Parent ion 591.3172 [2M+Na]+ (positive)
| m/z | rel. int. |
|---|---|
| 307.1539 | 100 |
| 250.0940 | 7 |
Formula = C16H20N4O
Rdbe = 9
Smiles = c1ccccc1-n1nc(NC(=O)C2CCN(C)C2)cc1C
Instrument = Bruker timsTOF Pro 2
Collision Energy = 60 eV
Ccs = 242.5
